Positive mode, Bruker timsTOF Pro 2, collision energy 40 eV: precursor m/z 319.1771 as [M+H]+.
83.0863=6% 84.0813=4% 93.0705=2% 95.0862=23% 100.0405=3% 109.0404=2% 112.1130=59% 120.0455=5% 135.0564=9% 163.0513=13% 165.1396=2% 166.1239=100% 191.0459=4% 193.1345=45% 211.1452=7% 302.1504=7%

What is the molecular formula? C16H22N4O3. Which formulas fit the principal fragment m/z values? 166.1239 C10H16NO+, 112.1130 C7H14N+, 95.0862 C7H11+. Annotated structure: C1(CN)C(C)CCCN1C(=O)CCc1nc(-c2ccoc2)no1.
